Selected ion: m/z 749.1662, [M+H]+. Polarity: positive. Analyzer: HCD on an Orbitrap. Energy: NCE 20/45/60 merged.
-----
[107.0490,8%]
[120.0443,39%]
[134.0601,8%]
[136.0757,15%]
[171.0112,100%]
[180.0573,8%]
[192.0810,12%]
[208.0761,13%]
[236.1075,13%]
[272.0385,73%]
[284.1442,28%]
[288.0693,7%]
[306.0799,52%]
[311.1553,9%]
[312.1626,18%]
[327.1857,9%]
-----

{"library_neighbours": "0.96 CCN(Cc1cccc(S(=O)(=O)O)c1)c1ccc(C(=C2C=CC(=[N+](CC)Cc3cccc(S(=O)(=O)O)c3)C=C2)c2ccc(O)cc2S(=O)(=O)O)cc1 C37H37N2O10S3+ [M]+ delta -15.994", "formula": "C37H36N2O9S3", "fragments": "288.0693 C15H14NO3S+, 272.0385 C14H10NO3S+, 171.0112 C7H7O3S+", "class": "Benzene and substituted derivatives / Phenylmethylamines", "groups": "aniline nitrogen, sulfonic acid, benzene ring", "smiles": "c1c(C[N+](CC)=C2C=CC(=C(c3ccc(N(CC)Cc4cccc(S(=O)(=O)[O-])c4)cc3)c3ccccc3S(=O)(=O)O)C=C2)cccc1S(=O)(=O)O", "name": "Brillant blue"}
